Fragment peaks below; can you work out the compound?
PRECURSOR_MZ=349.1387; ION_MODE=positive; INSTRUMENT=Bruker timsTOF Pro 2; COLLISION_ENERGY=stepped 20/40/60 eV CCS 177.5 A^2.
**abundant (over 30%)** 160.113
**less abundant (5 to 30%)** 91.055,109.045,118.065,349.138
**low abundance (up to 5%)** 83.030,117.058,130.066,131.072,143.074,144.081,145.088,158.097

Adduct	[M+H]+
Neutral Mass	348.1308
Diagnostic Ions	109.045 = fluorobenzyl; 91.055 = benzyl/tropylium
Formula	C18H21FN2O2S
Rdbe	9
Groups	aniline nitrogen; sulfonamide; benzene ring; pyrrolidine; aryl fluoride
Smiles	O=S(=O)(Cc1ccc(F)cc1)NCc1ccccc1N1CCCC1
